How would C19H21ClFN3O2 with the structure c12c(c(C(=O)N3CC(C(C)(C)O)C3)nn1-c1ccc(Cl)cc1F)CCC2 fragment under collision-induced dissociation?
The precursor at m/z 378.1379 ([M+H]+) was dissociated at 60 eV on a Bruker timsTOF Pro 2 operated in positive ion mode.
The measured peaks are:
Dominant [>30%]: 169.009,263.039 [C13H9ClFN2O+]
Intermediate [5-30%]: 235.044 [C12H9ClFN2+],207.013 [C10H5ClFN2+],156.002,200.075 [C12H9FN2+],186.067,185.064 [C12H8FN+]
Minor [<5%]: 261.023 [C13H7ClFN2O+],195.019
Collision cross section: 192.2
